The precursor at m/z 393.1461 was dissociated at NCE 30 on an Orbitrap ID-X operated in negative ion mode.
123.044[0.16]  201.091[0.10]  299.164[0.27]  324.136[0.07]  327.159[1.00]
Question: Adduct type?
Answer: [M+Cl]-
Question: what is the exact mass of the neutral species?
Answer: 358.1780
Question: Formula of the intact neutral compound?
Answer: C21H26O5
Question: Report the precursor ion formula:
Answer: C21H26ClO5-
Question: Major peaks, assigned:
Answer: 327.159 C20H23O4-, 299.164 C19H23O3-, 123.044 C7H7O2-
Question: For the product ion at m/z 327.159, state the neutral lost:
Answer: CH3ClO
Question: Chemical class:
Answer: Hydroxysteroids
Question: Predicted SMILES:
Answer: CC12C=CC(=O)C=C1CCC1C2C(=O)CC2(C)C1CCC2(O)C(=O)CO
Question: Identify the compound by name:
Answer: prednisone
